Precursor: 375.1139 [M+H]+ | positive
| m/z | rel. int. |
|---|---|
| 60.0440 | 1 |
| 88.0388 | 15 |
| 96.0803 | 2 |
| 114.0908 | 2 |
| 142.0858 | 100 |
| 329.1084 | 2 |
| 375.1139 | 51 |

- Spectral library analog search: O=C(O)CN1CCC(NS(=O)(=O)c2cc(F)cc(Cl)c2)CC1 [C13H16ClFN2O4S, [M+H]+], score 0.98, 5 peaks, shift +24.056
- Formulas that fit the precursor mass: C16H23ClN2O4S (-0.2 ppm), C11H21Cl2F5N4 (+0.7 ppm), C13H25F2N2O2PS2 (+0.8 ppm), C14H25ClFO6P (+1.3 ppm), C9H20ClFN8O3S (+3.9 ppm); 68 CHNOPSFCl formulas within 5 ppm
- Based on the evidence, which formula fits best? C16H23ClN2O4S
- Give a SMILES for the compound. CC(C)c1ccc(Cl)c(S(=O)(=O)NC2CCN(CC(=O)O)CC2)c1
- MS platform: Orbitrap ID-X
- CE: NCE 20%
